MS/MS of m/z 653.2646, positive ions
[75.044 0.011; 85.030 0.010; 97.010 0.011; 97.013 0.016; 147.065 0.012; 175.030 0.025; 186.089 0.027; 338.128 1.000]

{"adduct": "[2M+Na]+", "formula": "C17H18FN3O2", "fragments": "338.128 C17H18FN3NaO2+", "smiles": "CC1CN(C(=O)NCc2ccc(F)cn2)Cc2ccccc2O1", "name": "N-[(5-fluoropyridin-2-yl)methyl]-2-methyl-2,3,4,5-tetrahydro-1,4-benzoxazepine-4-carboxamide", "instrument": "Bruker timsTOF Pro 2", "collision_energy": "60 eV", "ccs": "238.3"}
